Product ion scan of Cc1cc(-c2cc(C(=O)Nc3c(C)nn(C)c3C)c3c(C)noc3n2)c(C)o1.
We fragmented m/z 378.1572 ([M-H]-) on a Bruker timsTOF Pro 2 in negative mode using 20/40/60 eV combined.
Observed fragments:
dominant (> 30 %): [378.1574	186.0565]
intermediate (5–30 %): [227.0831	351.1478	200.0719]
minor (≤ 5 %): [158.0611	116.0518	185.0718	171.0323]
